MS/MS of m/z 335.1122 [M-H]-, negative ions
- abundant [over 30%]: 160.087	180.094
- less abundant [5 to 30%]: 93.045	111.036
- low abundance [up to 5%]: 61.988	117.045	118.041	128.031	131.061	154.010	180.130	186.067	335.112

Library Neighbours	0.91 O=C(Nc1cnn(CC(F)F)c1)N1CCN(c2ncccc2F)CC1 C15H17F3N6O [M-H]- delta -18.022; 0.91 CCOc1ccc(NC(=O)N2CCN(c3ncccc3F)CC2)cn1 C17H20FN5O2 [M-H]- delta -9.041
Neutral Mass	336.1198
Candidate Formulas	C16H15F3N4O (-1.0 ppm), C12H21ClN4O5 (-1.7 ppm), C8H17ClF4N8 (-1.8 ppm), C13H24F4OS2 (-3.0 ppm), C11H24ClF2N2O3P (+4.1 ppm); 34 CHNOPSFCl formulas within 5 ppm
Formula	C16H15F3N4O
Precursor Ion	C16H14F3N4O-
Fragments	180.094 C9H11FN3-, 160.087 C9H10N3-, 128.031 C6H4F2N-, 111.036 C5H4FN2-, 93.045 C5H5N2-
Rdbe	10
Smiles	O=C(Nc1cc(F)cc(F)c1)N1CCN(c2ncccc2F)CC1
Instrument	Orbitrap ID-X
Collision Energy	30% (normalized)
